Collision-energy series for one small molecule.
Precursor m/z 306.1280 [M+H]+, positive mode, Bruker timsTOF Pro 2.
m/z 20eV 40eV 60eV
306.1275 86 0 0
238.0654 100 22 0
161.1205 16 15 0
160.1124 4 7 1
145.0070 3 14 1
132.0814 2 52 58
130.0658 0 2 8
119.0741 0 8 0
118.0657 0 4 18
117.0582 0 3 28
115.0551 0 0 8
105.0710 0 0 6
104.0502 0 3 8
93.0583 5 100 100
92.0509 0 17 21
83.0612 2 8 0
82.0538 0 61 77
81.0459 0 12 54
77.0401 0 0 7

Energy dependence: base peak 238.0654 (C10H12N3O2S+) at low CE -> 93.0583 (C6H7N+) at high CE.
1. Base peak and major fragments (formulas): 238.0654 C10H12N3O2S+, 161.1205 C11H15N+, 145.0070 C4H5N2O2S+, 132.0814 C9H10N+, 118.0657 C8H8N+, 117.0582 C8H7N+, 93.0583 C6H7N+, 92.0509 C6H6N+
2. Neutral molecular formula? C15H19N3O2S
3. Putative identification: N-cyclopentyl-1-methyl-N-phenyl-1H-pyrazole-4-sulfonamide
4. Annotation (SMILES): Cn1cc(S(=O)(=O)N(c2ccccc2)C2CCCC2)cn1
